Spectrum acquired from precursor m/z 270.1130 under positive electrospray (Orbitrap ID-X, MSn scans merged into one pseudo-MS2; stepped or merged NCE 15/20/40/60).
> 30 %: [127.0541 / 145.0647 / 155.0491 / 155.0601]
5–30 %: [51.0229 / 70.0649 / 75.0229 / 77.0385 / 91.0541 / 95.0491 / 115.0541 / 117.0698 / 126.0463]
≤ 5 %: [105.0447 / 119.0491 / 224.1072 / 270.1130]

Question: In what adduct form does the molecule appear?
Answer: [M+H]+
Question: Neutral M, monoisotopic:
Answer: 269.1052
Question: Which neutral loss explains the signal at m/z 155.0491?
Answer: C5H9NO2
Question: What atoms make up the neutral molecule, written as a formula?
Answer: C16H15NO3
Question: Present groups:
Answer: carboxylic acid, amide, benzene ring
Question: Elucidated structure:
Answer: C1(NC(=O)c2ccc3ccccc3c2)(C(=O)O)CCC1
